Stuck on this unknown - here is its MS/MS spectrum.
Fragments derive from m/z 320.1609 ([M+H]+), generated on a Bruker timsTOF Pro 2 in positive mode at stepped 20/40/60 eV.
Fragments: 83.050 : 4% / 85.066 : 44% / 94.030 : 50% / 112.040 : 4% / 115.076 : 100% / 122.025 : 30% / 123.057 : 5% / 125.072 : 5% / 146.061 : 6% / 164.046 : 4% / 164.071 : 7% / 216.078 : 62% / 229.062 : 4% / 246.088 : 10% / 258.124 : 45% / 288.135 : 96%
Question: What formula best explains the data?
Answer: C16H21N3O4
Question: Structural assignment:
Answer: COC1(c2noc(-c3ncccc3OC(C)C)n2)CCOCC1
Question: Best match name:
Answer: 2-[3-(4-methoxyoxan-4-yl)-1,2,4-oxadiazol-5-yl]-3-(propan-2-yloxy)pyridine
